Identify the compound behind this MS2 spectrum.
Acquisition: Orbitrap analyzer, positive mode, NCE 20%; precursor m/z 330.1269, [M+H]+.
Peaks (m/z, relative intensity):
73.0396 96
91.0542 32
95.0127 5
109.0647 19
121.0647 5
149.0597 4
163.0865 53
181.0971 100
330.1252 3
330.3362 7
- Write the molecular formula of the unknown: C17H19N3O2S
- Annotated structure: Cc1cccc(OCC(=O)NNC(=S)NCc2ccccc2)c1
